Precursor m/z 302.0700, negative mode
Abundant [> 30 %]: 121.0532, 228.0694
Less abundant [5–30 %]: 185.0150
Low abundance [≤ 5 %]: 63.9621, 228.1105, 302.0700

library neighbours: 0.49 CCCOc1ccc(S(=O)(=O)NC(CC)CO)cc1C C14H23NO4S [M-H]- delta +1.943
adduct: [M-H]-
candidate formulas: C12H17NO6S (-1.3 ppm), C7H16Cl2FN7O (-1.5 ppm), C10H15Cl2N7 (+2.2 ppm); 21 CHNOPSFCl formulas within 5 ppm
formula: C12H17NO6S
groups: carboxylic acid, sulfonamide, benzene ring
smiles: Cc1cc(S(=O)(=O)NOCC(=O)O)ccc1OC(C)C
instrument: Orbitrap ID-X
collision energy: NCE 15/20/60 merged
